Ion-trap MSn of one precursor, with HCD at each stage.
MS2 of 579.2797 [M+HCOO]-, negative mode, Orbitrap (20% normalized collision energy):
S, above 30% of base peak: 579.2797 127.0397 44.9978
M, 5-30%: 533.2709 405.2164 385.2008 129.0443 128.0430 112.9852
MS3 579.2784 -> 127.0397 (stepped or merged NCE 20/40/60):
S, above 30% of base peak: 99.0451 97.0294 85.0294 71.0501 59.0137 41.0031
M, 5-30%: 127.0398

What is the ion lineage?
C30H43O11- -(C24H36O8)-> C6H7O3-
{"formula": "C29H42O9", "smiles": "CC1OC(OC2CCC3(C=O)C4CCC5(C)C(C6=CC(=O)OC6)CCC5(O)C4CCC3(O)C2)CC(O)C1O", "main_family": "Brassicaceae"}
